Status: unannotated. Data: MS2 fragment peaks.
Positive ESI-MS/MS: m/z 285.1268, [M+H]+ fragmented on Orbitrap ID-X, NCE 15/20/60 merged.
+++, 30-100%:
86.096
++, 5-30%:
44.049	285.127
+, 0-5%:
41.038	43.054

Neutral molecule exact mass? 284.1195
Q: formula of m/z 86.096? C5H12N+
Formula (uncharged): C13H20N2O3S
Unsaturation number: 5
Any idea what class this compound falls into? Organoheterocyclic compounds > Thiophenes > Thiophene carboxylic acids and derivatives
Can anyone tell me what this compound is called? Articaine
Tentative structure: N(CCC)C(C)C(=O)Nc1c(C)csc1C(=O)OC
